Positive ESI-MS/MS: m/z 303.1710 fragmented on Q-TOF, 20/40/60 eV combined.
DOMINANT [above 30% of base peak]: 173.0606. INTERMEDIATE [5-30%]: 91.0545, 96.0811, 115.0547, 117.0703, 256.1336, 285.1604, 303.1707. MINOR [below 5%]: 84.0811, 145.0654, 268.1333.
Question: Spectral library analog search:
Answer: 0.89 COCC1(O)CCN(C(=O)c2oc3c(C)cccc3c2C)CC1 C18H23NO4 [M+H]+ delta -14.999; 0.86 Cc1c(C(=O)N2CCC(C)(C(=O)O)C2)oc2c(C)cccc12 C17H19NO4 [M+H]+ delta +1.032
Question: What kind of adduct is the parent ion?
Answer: [M+H]+
Question: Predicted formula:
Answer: C17H22N2O3
Question: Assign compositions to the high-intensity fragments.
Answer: 285.1604 C17H21N2O2+; 256.1336 C16H18NO2+; 173.0606 C11H9O2+; 145.0654 C10H9O+; 117.0703 C9H9+; 115.0547 C9H7+; 96.0811 C6H10N+; 84.0811 C5H10N+
Question: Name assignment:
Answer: 4-(aminomethyl)-1-(5,6-dimethyl-1-benzofuran-3-carbonyl)piperidin-4-ol
Question: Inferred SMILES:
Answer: Cc1cc2occ(C(=O)N3CCC(O)(CN)CC3)c2cc1C
